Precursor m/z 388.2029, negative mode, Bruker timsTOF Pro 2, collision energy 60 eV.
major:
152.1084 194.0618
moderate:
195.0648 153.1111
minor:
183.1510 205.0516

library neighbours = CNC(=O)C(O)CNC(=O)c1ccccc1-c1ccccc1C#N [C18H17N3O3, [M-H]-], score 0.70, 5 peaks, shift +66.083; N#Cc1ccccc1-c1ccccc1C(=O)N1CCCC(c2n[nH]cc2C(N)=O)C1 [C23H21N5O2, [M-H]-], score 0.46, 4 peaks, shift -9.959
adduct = [M-H]-
formula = C24H27N3O2
smiles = C(=O)(NCC1(CC(=O)NC)CCCCC1)c1ccccc1-c1ccccc1C#N
